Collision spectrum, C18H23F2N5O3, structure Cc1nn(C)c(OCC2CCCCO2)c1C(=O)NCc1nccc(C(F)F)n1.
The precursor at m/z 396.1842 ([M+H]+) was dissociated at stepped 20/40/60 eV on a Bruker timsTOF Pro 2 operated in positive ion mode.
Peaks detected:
81.071:14 97.065:91 99.081:38 131.042:11 139.051:68 141.067:64 160.069:100 209.129:20 237.124:89 280.101:28 298.112:93 396.185:27
CCS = 191.3
